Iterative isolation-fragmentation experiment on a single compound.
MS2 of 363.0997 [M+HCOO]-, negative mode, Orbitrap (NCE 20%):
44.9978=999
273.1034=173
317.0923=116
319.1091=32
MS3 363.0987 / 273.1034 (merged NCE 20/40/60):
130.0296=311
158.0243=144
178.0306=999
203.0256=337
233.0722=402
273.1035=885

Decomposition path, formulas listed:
C17H16FN2O6-, minus C2H2O4 gives C15H14FN2O2-
{"formula": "C16H15FN2O4", "name": "Pazufloxacin", "smiles": "CC1COc2c(C3(N)CC3)c(F)cc3c(=O)c(C(=O)O)cn1c23"}
